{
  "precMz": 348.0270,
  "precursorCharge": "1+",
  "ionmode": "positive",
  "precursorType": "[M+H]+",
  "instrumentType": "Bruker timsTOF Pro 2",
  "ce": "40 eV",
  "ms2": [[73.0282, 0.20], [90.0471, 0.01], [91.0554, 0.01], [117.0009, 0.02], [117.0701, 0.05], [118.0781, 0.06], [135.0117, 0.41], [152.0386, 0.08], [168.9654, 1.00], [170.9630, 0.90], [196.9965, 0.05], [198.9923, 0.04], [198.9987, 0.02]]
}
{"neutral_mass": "347.0191", "precursor_ion": "C13H19BrNO3S+", "fragments": "196.9965 C9H10Br+, 152.0386 C4H10NO3S+, 135.0117 C4H7O3S+, 118.0781 C9H10+, 117.0701 C9H9+", "formula": "C13H18BrNO3S", "rdbe": "5", "groups": "amide, benzene ring, aryl bromide", "smiles": "CC(C)(NC(=O)CCS(C)(=O)=O)c1ccccc1Br", "name": "N-[2-(2-bromophenyl)propan-2-yl]-3-methanesulfonylpropanamide"}
